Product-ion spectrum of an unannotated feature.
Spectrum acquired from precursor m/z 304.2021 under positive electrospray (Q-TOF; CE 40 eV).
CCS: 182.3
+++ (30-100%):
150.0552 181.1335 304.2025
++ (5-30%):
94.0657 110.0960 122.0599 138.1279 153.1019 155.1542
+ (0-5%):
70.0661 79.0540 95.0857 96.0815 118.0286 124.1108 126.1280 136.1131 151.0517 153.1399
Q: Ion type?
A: [M+H]+
Q: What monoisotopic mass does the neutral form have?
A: 303.1947
Q: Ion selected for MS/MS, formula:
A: C17H26N3O2+
Q: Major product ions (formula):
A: 181.1335 C10H17N2O+, 155.1542 C9H19N2+, 150.0552 C8H8NO2+
Q: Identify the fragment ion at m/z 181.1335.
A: C10H17N2O+
Q: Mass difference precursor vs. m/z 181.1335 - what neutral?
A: C7H9NO
Q: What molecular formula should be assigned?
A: C17H25N3O2
Q: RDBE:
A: 7
Q: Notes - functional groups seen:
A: amide, methoxy, tertiary amine, pyridine, piperidine, pyrrolidine
Q: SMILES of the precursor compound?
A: COc1cc(CC(=O)N2CCC3(CCN(C)CC3)C2)ccn1
